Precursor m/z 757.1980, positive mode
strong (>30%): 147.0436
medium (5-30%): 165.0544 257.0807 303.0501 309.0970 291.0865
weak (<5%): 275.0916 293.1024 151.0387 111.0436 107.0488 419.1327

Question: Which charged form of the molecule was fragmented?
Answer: [M+H]+
Question: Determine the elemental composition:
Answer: C36H36O18
Question: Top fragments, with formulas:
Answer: 309.0970 C15H17O7+; 303.0501 C15H11O7+; 291.0865 C15H15O6+; 257.0807 C15H13O4+; 165.0544 C9H9O3+; 147.0436 C9H7O2+
Question: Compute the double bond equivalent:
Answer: 19
Question: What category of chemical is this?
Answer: Flavonoids
Question: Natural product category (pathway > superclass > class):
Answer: Shikimates and Phenylpropanoids; Flavonoids
Question: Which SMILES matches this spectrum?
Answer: C(OC(=O)C=Cc1ccc(O)cc1)C1OC(OC2C(Oc3c(-c4ccc(O)c(O)c4)oc4cc(O)cc(O)c4c3=O)OC(C)C(O)C2O)C(O)C(O)C1O
Question: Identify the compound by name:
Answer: Quercetin 3-O-[2''-O-(6'''-O-p-coumaroyl)-b-D-glucopyranosyl]-a-L-rhamnopyranoside
Question: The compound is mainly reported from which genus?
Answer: Ginkgo
Question: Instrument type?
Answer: Orbitrap ID-X
Question: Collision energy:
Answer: 20% (normalized)
